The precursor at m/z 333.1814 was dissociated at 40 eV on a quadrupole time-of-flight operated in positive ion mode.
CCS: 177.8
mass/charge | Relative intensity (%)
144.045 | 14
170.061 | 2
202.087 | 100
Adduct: [M+H]+
Candidate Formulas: C18H24N2O4 (+1.6 ppm), C12H25N6O3P (+4.7 ppm), C16H23F3N2O2 (+8.9 ppm); 34 CHNOPSFCl formulas within 10 ppm
Formula: C18H24N2O4
Groups: amide; methoxy; benzene ring; indole; morpholine
Smiles: COCCn1cc(C(=O)N2CCOC(COC)C2)c2ccccc21
Name: 1-(2-methoxyethyl)-3-[2-(methoxymethyl)morpholine-4-carbonyl]-1H-indole
